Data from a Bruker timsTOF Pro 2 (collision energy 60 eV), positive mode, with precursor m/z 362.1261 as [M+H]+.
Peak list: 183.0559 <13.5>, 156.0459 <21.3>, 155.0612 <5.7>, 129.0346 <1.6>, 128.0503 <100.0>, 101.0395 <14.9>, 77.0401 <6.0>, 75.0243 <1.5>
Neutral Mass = 361.1175
Precursor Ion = C19H16N5O3+
Fragments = 183.0559 C11H7N2O+, 155.0612 C10H7N2+, 101.0395 C8H5+, 77.0401 C6H5+
Formula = C19H15N5O3
Rdbe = 15
Groups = ester, benzene ring, pyridine, pyrimidine
Smiles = O=C(OCCn1nc2ccccn2c1=O)c1ccccc1-c1cncnc1
Name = 2-{3-oxo-2H,3H-[1,2,4]triazolo[4,3-a]pyridin-2-yl}ethyl 2-(pyrimidin-5-yl)benzoate
